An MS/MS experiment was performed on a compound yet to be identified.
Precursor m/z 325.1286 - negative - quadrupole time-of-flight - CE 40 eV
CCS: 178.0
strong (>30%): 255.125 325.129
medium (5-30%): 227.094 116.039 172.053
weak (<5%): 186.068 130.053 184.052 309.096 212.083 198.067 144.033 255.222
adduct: [M-H]-
neutral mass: 326.1354
precursor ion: C15H16F3N4O-
fragments: 255.125 C14H15N4O-, 227.094 C12H11N4O-, 186.068 C10H8N3O-, 172.053 C9H6N3O-
formula: C15H17F3N4O
rdbe: 8
groups: amide, tertiary amine, benzene ring, piperazine, imidazole, trifluoromethyl
smiles: CC(N1CCN(C(=O)c2ccc3[nH]cnc3c2)CC1)C(F)(F)F
name: 5-[4-(1,1,1-trifluoropropan-2-yl)piperazine-1-carbonyl]-1H-1,3-benzodiazole
